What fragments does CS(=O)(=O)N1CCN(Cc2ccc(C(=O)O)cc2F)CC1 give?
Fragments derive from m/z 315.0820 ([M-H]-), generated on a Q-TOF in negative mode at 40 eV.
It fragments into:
63.9624=44 (O2S-),76.9702=15 (CHO2S-),78.9864=100 (CH3O2S-),116.0506=18 (C8H6N-),116.0532=5,120.0120=14 (C3H6NO2S-),130.0665=3 (C9H8N-),136.0561=9 (C8H7FN-)
Ion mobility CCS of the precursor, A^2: 180.1
